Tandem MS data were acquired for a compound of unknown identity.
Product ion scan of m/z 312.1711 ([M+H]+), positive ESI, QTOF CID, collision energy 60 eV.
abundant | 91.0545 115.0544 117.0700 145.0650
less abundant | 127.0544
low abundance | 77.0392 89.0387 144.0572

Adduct [M+H]+ -> M = 312.1711 - 1.0073 = 311.1638 Da
Taking C18H21N3O2 from the 25 candidates at 10 ppm (+1.4 ppm error, RDBE 10).
Main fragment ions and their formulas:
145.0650 C10H9O+, loss of C8H13N3O
127.0544 C10H7+, loss of C8H15N3O2
117.0700 C9H9+, loss of C9H13N3O2
115.0544 C9H7+, loss of C9H15N3O2
91.0545 C7H7+, loss of C11H15N3O2; benzyl/tropylium
Substructure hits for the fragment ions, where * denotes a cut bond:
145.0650 *CC1=Cc2ccccc2OC1
The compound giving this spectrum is 2-[(2S,4R)-1-[(2H-chromen-3-yl)methyl]-4-methoxypyrrolidin-2-yl]-1H-imidazole, C18H21N3O2, SMILES COC1CC(c2ncc[nH]2)N(CC2=Cc3ccccc3OC2)C1.
